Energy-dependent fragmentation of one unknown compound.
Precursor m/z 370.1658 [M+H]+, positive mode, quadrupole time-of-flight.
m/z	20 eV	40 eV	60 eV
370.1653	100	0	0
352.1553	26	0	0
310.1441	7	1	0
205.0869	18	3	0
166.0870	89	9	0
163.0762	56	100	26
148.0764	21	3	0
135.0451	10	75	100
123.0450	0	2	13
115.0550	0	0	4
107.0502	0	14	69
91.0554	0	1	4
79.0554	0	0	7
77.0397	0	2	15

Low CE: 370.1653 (C21H24NO5+) most intense. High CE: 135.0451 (C8H7O2+) most intense.
1. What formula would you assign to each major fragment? 352.1553 C21H22NO4+; 205.0869 C12H13O3+; 166.0870 C9H12NO2+; 163.0762 C10H11O2+; 148.0764 C9H10NO+; 135.0451 C8H7O2+; 123.0450 C7H7O2+; 107.0502 C7H7O+
2. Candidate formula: C21H23NO5
3. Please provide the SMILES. CN(Cc1ccc(C(=O)O)cc1)C(=O)CCc1ccc2c(c1)OCCCO2
